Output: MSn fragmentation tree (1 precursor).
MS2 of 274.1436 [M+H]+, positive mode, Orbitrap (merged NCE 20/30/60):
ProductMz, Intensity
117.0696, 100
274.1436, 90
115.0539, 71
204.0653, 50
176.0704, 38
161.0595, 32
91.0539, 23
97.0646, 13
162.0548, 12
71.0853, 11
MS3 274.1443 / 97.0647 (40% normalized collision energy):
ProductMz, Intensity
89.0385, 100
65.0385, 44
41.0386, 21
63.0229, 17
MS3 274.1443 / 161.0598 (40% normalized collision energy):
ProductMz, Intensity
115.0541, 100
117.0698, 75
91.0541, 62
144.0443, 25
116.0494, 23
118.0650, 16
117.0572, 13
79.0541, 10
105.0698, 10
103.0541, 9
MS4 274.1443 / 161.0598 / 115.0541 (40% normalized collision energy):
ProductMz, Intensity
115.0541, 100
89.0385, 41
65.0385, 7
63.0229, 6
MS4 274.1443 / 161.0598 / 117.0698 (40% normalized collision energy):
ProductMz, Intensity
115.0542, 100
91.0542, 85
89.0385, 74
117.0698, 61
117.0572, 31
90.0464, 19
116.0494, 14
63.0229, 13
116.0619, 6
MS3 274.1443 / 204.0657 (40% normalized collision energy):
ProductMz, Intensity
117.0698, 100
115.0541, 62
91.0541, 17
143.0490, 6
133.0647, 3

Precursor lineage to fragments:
C16H20NO3+, minus C10H11NO2 gives C6H9O+
C16H20NO3+, minus C6H11NO gives C10H9O2+, minus CH2O2 gives C9H7+
C16H20NO3+, minus C6H11NO gives C10H9O2+, minus CO2 gives C9H9+
C16H20NO3+, minus C5H10 gives C11H10NO3+
1. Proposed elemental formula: C16H19NO3
2. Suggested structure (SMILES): CCC1(C(=O)N2CCc3c(cccc3C(=O)O)C2)CC1
